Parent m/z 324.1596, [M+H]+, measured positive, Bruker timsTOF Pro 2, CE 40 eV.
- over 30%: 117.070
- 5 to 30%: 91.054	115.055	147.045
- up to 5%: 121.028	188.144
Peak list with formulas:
117.070 C9H9+; 115.055 C9H7+; 91.054 C7H7+
From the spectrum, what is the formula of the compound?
C20H21NO3
Structure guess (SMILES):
CN(CC1COc2ccccc2O1)C(=O)C1(c2ccccc2)CC1
